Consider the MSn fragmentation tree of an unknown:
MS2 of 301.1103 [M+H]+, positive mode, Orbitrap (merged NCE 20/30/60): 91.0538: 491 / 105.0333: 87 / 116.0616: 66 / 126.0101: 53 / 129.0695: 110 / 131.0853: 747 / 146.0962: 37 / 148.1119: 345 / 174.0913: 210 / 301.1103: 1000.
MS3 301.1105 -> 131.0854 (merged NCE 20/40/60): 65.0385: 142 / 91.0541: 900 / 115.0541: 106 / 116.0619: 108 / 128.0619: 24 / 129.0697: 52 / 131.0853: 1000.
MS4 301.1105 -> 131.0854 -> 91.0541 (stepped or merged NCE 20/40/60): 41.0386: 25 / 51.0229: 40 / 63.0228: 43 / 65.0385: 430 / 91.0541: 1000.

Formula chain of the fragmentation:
C17H18ClN2O+ -(C7H7ClN2O)-> C10H11+ -(C3H4)-> C7H7+
FORMULA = C17H17ClN2O
SMILES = O=C(Nc1ccc(Cl)cc1)N1CCC(c2ccccc2)C1
